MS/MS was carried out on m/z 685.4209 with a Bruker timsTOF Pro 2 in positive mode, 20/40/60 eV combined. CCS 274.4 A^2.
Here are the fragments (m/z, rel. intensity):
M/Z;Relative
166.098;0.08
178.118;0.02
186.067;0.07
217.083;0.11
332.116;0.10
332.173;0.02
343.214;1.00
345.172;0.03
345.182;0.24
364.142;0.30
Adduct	[2M+H]+
Formula	C19H26N4O2
Fragments	343.214 C19H27N4O2+; 186.067 C10H8N3O+; 166.098 C8H12N3O+
Groups	methoxy; urea; benzene ring; pyrrolidine; pyrazole
Smiles	C(=O)(Nc1c(C)nn(CC)c1C)N1CCC(c2ccc(OC)cc2)C1
